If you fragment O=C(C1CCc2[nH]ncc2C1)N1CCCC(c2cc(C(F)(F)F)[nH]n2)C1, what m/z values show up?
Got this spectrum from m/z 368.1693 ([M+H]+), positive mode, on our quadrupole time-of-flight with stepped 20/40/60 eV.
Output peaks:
m/z 77.0399 intensiteit 3, m/z 94.0660 intensiteit 6, m/z 121.0768 intensiteit 51, m/z 130.0794 intensiteit 2, m/z 131.0912 intensiteit 2, m/z 149.0335 intensiteit 3 "C5H4F3N2+", m/z 151.0482 intensiteit 2 "C5H6F3N2+", m/z 155.0435 intensiteit 2, m/z 171.0723 intensiteit 7 "C8H9F2N2+", m/z 175.0476 intensiteit 2 "C7H6F3N2+", m/z 185.1258 intensiteit 5, m/z 191.0798 intensiteit 21 "C8H10F3N2+", m/z 203.0787 intensiteit 3 "C9H10F3N2+", m/z 218.0875 intensiteit 3, m/z 220.1066 intensiteit 95 "C9H13F3N3+", m/z 368.1712 intensiteit 100 "C17H21F3N5O+"
CCS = 195.1
